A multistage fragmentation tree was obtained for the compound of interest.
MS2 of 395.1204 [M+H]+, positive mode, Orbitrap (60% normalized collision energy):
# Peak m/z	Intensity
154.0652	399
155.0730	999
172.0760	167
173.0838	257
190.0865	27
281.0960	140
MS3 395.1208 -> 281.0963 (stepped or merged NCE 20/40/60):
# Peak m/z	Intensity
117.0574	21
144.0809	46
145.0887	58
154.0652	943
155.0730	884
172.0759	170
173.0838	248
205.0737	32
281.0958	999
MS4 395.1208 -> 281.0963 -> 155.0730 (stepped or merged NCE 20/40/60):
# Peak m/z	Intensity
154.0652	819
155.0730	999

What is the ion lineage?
C17H23N4O3S2+ -(C4H6N2S)-> C13H17N2O3S+
Best-fit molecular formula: C17H22N4O3S2
Class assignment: Organoheterocyclic compounds > Pyrrolidines > Phenylpyrrolidines
Top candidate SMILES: Cc1cnc(NC(=O)c2cc(S(=O)(=O)N(C)C)ccc2N2CCCC2)s1
